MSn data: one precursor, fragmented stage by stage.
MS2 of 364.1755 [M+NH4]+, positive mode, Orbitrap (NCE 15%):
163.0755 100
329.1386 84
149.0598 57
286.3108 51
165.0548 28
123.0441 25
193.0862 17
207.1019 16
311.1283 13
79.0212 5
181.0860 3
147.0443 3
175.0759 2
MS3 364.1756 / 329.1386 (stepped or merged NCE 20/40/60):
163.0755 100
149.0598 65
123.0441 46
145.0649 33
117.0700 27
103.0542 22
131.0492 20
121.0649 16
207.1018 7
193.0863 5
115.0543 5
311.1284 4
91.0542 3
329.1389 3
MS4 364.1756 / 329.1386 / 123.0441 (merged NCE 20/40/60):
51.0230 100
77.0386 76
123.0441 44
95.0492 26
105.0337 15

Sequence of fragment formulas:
C19H26NO6+, minus H5NO gives C19H21O5+, minus C12H14O3 gives C7H7O2+
So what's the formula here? C19H22O6
What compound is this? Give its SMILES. c1(CC(O)CCC(=O)CCc2ccc(O)c(O)c2)ccc(O)c(O)c1
